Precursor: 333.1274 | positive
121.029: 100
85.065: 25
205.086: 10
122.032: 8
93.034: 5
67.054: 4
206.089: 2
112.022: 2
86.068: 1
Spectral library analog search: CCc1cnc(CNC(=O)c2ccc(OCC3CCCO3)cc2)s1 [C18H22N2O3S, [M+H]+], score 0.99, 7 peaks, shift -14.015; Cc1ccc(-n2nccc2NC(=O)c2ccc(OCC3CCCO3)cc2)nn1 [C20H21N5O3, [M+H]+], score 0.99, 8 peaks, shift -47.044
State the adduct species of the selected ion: [M+H]+
Empirical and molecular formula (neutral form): C17H20N2O3S
What's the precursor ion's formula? C17H21N2O3S+
What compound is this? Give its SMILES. O=C(NCCc1cscn1)c1ccc(OCC2CCCO2)cc1
Which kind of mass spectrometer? Bruker timsTOF Pro 2
Which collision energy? 40 eV
CCS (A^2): 186.7
